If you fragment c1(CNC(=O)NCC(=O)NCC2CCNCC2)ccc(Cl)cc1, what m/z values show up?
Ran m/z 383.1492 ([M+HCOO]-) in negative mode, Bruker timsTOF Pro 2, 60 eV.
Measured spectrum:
strong (>30%): 170.1305
medium (5-30%): 73.0410 111.0932 168.1142
weak (<5%): 113.1077
Collision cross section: 191.3
